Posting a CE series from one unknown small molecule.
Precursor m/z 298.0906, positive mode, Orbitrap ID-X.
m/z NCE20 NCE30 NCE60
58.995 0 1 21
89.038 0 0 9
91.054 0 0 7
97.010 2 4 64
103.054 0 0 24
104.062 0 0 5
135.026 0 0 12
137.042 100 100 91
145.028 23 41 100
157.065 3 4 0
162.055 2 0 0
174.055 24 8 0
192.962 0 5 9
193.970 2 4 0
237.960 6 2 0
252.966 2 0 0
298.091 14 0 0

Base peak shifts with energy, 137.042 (C8H9S+) first, then 145.028 (C9H5O2+) at the top of the ramp.
ADDUCT: [M+H-H2O]+
FRAGMENTS: 174.055 C10H8NO2+, 145.028 C9H5O2+, 137.042 C8H9S+, 135.026 C8H7S+, 103.054 C8H7+, 97.010 C5H5S+
FORMULA: C17H17NO3S
SMILES: CC(O)(CNC(=O)c1cc2ccccc2o1)Cc1ccsc1
NAME: N-[2-hydroxy-2-methyl-3-(thiophen-3-yl)propyl]-1-benzofuran-2-carboxamide
